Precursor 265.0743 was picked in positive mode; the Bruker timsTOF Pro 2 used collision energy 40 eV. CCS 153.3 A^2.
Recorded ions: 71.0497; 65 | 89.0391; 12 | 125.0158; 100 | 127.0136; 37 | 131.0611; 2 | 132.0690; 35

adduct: [M+H]+
neutral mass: 264.0666
precursor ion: C13H14ClN2O2+
fragments: 132.0690 C8H8N2+, 125.0158 C7H6Cl+, 89.0391 C7H5+, 71.0497 C4H7O+
formula: C13H13ClN2O2
smiles: Clc1ccccc1Cc1noc(C2CCCO2)n1
